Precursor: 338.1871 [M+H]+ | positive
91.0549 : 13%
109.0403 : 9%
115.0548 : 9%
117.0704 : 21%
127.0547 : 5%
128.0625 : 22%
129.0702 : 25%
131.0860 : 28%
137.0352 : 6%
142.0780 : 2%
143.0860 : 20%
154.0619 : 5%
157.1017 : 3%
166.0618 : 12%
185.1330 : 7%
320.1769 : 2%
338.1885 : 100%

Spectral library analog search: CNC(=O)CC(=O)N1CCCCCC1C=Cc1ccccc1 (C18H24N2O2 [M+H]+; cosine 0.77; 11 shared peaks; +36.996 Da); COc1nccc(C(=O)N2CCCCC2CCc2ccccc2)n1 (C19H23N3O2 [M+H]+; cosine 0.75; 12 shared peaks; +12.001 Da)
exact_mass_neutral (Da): 337.1790
From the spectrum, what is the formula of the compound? C20H23N3O2
Candidate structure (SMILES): COc1cc(C(=O)N2CCCC3(CCCc4ccccc43)C2)ncn1
Library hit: 1'-(6-methoxypyrimidine-4-carbonyl)-3,4-dihydro-2H-spiro[naphthalene-1,3'-piperidine]
Which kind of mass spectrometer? Bruker timsTOF Pro 2
Energy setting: stepped 20/40/60 eV
Collision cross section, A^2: 175.5
